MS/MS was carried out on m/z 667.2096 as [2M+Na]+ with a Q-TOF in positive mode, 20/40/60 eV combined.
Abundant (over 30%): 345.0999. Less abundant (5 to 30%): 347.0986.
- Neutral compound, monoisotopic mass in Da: 322.1100
- MolecularFormula: C14H18N4O3S
- What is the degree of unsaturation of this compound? 8
